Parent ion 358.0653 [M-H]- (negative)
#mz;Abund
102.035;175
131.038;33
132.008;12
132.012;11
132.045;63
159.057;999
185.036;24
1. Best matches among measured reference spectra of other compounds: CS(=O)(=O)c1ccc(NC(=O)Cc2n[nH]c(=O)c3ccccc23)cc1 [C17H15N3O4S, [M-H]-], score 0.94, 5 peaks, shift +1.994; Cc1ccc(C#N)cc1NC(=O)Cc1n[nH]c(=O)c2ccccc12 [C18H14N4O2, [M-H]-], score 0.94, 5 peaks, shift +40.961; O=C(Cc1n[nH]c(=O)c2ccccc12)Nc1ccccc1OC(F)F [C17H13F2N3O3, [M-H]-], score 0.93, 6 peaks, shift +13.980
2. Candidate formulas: C17H11F2N3O4 (+2.3 ppm), C11H22ClN3O4S2 (-4.0 ppm), C16H14F4NO2P (+7.7 ppm), C16H13N3O7 (-7.7 ppm); 120 CHNOPSFCl formulas within 10 ppm
3. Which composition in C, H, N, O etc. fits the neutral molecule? C17H11F2N3O4
4. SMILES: O=C(Cc1n[nH]c(=O)c2ccccc12)Nc1ccc2c(c1)OC(F)(F)O2
5. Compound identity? N-(2,2-difluoro-1,3-dioxaindan-5-yl)-2-(4-oxo-3,4-dihydrophthalazin-1-yl)acetamide
6. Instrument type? Bruker timsTOF Pro 2
7. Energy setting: 40 eV
8. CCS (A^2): 179.1
